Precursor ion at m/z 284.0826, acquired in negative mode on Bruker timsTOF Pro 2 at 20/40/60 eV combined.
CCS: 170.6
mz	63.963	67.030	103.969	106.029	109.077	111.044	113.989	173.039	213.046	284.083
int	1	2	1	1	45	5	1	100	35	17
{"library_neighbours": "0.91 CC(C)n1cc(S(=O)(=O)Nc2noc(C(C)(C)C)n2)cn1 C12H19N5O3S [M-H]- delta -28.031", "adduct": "[M-H]-", "neutral_mass": "285.0896", "candidate_formulas": "C8H9F2N9O (+0.2 ppm), C10H15N5O3S (+1.1 ppm), C16H16NO2P (-7.0 ppm), C17H16ClNO (-7.6 ppm); 32 CHNOPSFCl formulas within 10 ppm", "formula": "C10H15N5O3S", "smiles": "CCc1nc(NS(=O)(=O)c2cn(C(C)C)cn2)no1"}
